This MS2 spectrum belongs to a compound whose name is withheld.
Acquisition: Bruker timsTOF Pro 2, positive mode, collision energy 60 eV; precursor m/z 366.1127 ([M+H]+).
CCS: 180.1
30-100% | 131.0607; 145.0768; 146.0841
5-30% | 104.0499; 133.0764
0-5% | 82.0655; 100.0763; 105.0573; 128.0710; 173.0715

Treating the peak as [M+H]+ leaves a neutral of 366.1127 - 1.0073 = 365.1054 Da.
Accurate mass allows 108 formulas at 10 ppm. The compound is C16H19N3O5S (+2.4 ppm, 9 rings plus double bonds).
Can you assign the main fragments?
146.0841 C9H10N2+, loss of C7H10NO5S
145.0768 C9H9N2+, loss of C7H11NO5S
133.0764 C8H9N2+, loss of C8H11NO5S
131.0607 C8H7N2+, loss of C8H13NO5S
100.0763 C5H10NO+, loss of C11H10N2O4S
Interpreted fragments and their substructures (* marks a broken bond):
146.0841 *Cc1nc2ccccc2n1C*
145.0768 *Cc1nc2ccccc2n1C*
Conclusion: 1-{2-[2-(methanesulfonylmethyl)-1H-1,3-benzodiazol-1-yl]acetyl}pyrrolidine-2-carboxylic acid, C16H19N3O5S, CS(=O)(=O)Cc1nc2ccccc2n1CC(=O)N1CCCC1C(=O)O.
